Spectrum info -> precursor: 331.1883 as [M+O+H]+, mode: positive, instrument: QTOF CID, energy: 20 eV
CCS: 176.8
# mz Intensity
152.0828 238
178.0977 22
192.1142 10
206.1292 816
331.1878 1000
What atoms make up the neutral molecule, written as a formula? C16H22N6O. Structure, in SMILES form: CCOc1cc(N2CCCC(c3nncn3C3CC3)C2)ncn1.
